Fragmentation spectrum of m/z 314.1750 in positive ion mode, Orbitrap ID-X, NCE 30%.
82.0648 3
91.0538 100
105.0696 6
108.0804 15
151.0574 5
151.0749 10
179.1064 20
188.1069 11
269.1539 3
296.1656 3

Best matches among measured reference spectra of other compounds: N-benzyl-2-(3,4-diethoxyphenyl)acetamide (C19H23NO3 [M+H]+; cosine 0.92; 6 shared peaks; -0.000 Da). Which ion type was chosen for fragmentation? [M+H]+. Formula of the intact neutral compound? C19H23NO3. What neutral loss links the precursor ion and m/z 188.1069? C7H10O2. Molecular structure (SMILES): C(Oc1ccc(C(C)C)cc1)C(=O)NCCOc1ccccc1.
